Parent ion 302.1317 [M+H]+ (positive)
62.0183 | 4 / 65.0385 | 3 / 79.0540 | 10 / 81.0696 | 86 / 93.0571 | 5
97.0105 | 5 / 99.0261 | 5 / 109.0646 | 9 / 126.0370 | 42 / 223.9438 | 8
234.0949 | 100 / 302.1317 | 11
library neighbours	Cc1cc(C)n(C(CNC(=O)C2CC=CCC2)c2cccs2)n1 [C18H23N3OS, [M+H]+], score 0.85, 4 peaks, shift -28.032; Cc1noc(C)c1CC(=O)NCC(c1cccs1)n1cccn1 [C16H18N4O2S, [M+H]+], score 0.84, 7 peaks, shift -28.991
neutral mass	301.1249
formula	C16H19N3OS
precursor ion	C16H20N3OS+
groups	amide; thiophene; pyrazole
smiles	O=C(NCC(c1ccsc1)n1cccn1)C1CC=CCC1
instrument	Orbitrap ID-X, MSn scans merged into one pseudo-MS2
collision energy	NCE 15/20/40/60 merged
